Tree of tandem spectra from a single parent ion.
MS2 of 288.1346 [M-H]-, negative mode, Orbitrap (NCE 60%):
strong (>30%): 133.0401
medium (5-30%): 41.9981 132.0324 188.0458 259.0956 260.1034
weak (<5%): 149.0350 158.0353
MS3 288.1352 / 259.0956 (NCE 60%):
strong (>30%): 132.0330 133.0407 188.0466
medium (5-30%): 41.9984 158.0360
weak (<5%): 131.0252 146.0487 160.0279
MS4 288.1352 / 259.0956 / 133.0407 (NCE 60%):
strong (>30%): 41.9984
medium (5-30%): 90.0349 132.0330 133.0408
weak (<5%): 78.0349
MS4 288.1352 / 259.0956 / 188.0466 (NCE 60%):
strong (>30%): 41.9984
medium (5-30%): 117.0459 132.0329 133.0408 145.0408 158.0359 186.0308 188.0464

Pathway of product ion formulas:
C15H18N3O3-, minus C2H5 gives C13H13N3O3-, minus C6H8NO2 gives C7H5N2O-
C15H18N3O3-, minus C2H5 gives C13H13N3O3-, minus C4H7O gives C9H6N3O2-
formula	C15H19N3O3
smiles	c1cc2nc(OCC)[nH]c2cc1C(=O)NCC1CCCO1
